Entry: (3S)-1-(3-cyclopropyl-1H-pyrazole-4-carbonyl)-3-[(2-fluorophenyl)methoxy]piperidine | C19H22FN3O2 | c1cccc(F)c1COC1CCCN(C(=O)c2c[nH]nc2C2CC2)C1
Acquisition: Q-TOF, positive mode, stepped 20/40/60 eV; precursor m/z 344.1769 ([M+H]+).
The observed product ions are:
strong (>30%): 84.082 107.061 109.046 135.056 210.129 344.177
medium (5-30%): 80.050 243.093
CCS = 178.2
